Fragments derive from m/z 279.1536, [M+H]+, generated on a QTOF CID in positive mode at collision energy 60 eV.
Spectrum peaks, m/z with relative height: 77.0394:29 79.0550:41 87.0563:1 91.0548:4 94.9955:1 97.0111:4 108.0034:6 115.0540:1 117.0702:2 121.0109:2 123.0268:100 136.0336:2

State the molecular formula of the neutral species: C15H22N2OS
2D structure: Cc1ccc(SCCNC(=O)NC(C)C2CC2)cc1
